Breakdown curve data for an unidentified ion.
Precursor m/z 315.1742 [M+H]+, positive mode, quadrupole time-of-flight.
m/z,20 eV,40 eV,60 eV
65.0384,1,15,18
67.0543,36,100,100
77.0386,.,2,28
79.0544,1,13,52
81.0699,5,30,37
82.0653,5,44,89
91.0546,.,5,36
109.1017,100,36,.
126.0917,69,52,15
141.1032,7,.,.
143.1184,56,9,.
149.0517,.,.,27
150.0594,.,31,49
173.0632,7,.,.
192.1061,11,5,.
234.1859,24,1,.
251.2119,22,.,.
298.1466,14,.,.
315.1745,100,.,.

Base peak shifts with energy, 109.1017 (C8H13+) first, then 67.0543 (C5H7+) at the top of the ramp.
Question: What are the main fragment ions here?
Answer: 298.1466 C15H24NO3S+, 192.1061 C8H18NO2S+, 150.0594 C5H12NO2S+, 149.0517 C5H11NO2S+, 143.1184 C7H15N2O+, 126.0917 C7H12NO+, 109.1017 C8H13+, 91.0546 C7H7+
Question: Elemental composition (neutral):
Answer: C15H26N2O3S
Question: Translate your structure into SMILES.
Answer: NC(=O)CC1CCN(S(=O)(=O)CCC2CC2C2CC2)CC1
